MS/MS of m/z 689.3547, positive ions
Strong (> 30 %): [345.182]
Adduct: [2M+H]+
Formula: C19H24N2O4
Instrument: Bruker timsTOF Pro 2
Collision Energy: 20 eV
Ccs: 252.6
